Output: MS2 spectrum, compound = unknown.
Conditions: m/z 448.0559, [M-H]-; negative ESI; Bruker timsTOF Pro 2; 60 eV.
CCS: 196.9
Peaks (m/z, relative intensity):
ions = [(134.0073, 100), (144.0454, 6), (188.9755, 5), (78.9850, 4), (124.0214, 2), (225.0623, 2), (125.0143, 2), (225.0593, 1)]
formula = C20H20ClN3O3S2
smiles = CS(=O)(=O)c1ccc(CNC(=O)N2CCCC2c2nc3ccccc3s2)cc1Cl
name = 2-(1,3-benzothiazol-2-yl)-N-[(3-chloro-4-methanesulfonylphenyl)methyl]pyrrolidine-1-carboxamide
